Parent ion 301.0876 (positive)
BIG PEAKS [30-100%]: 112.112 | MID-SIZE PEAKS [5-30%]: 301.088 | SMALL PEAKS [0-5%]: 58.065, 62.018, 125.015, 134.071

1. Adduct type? [M+H]+
2. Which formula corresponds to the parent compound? C14H18Cl2N2O
3. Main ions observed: 112.112 C7H14N+
4. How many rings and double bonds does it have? 6
5. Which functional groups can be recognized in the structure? amide, tertiary amine, benzene ring, aryl chloride
6. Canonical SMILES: O=C(CN1CCCCCC1)Nc1cc(Cl)ccc1Cl
7. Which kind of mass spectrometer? Orbitrap ID-X
8. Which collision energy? NCE 30%
